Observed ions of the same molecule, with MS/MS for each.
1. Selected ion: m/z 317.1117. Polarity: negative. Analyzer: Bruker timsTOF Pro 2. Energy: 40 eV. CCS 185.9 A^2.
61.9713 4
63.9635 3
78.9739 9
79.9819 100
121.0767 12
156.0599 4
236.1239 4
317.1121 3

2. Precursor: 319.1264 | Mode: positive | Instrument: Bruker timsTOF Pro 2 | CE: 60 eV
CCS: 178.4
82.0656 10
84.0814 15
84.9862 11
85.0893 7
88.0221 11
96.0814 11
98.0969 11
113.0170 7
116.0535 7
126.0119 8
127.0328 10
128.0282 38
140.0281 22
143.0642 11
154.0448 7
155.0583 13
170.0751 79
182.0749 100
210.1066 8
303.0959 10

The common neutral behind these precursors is 318.1190 from 317.1117 as [M-H]-; 318.1191 from 319.1264 as [M+H]+.
Formula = C12H22N4O2S2
Fragments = from the [M+H]+ precursor, 182.0749 C8H12N3S+, 170.0751 C7H12N3S+, 140.0281 C5H6N3S+, 128.0282 C4H6N3S+, 84.0814 C5H10N+
Smiles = CC(C)(C)c1nsc(N2CCC(CS(N)(=O)=O)CC2)n1
Name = [1-(3-tert-butyl-1,2,4-thiadiazol-5-yl)piperidin-4-yl]methanesulfonamide
